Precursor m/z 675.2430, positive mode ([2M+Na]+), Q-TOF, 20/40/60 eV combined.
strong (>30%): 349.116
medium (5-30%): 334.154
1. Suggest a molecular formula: C18H18N2O4
